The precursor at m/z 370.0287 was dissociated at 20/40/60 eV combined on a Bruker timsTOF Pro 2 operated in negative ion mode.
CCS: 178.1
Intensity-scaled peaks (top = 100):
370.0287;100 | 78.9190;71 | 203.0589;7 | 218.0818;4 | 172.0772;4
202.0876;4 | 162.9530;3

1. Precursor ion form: [M-H]-
2. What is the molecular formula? C15H18BrNO5
3. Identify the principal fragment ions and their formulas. 218.0818 C12H12NO3-, 203.0589 C11H9NO3-, 202.0876 C12H12NO2-, 172.0772 C11H10NO-, 78.9190 Br-
4. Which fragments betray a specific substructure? 78.9190 = bromide
5. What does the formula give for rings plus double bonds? 7
6. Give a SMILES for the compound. c1c(C(=O)N2CCCC2C(=O)O)cc(OC)c(OCC)c1Br
